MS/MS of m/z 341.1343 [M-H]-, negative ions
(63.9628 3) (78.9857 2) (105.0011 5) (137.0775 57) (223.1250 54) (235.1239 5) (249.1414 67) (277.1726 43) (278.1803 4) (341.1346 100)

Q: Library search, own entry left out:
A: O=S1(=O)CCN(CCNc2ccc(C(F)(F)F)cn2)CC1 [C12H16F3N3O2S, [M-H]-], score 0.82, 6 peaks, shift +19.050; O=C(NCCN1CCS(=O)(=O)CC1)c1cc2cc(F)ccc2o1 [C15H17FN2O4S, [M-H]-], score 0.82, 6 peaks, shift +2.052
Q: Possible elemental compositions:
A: C16H23FN2O3S (+0.7 ppm), C12H22N8S2 (+2.0 ppm), C21H20F2O2 (-4.6 ppm), C13H27O8P (-8.1 ppm); 62 CHNOPSFCl formulas within 10 ppm
Q: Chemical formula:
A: C16H23FN2O3S
Q: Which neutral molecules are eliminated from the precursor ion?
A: O2S (sulfur dioxide) to 277.1726
Q: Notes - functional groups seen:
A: amide; sulfone; tertiary amine; benzene ring; aryl fluoride
Q: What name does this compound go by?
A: N-[2-(1,1-dioxo-1lambda6-thiomorpholin-4-yl)ethyl]-2-(4-fluorophenyl)butanamide
Q: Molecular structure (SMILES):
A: CCC(C(=O)NCCN1CCS(=O)(=O)CC1)c1ccc(F)cc1
Q: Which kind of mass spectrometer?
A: Bruker timsTOF Pro 2
Q: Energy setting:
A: 20 eV
Q: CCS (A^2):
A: 178.2
